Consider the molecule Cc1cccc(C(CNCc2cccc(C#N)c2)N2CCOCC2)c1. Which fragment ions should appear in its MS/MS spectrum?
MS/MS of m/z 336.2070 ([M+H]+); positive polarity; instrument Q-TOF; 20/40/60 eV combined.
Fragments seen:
88.0759 (8, C4H10NO+), 89.0390 (18, C7H5+), 116.0503 (100, C8H6N+), 118.0649 (3, C8H8N+), 132.0814 (3, C9H10N+), 133.0892 (9, C9H11N+), 204.1387 (9, C13H18NO+), 249.1389 (85, C17H17N2+), 336.2078 (3, C21H26N3O+)
